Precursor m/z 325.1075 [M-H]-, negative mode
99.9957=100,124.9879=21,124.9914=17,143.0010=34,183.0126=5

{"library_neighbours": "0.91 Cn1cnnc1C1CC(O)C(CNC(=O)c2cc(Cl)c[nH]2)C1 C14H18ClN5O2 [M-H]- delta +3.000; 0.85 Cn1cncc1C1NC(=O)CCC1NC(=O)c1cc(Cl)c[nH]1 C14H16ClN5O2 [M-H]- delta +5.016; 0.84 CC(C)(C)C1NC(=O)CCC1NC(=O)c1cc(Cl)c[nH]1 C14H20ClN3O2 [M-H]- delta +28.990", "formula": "C14H19ClN4O3", "fragments": "143.0010 C5H4ClN2O-; 124.9914 C5H2ClN2-; 99.9957 C4H3ClN-", "rdbe": "7", "smiles": "CC(=O)N1CCN(C(=O)CCNC(=O)c2cc(Cl)c[nH]2)CC1", "instrument": "Bruker timsTOF Pro 2", "collision_energy": "60 eV", "ccs": "195.3"}
